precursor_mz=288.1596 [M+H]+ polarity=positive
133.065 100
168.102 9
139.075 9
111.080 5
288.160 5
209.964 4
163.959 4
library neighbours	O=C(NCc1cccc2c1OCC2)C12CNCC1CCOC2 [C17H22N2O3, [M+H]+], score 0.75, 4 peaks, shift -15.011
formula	C17H21NO3
smiles	O=C(NCc1cccc2c1OCC2)C12CCCC1OCC2
instrument	Orbitrap ID-X
collision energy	20% (normalized)
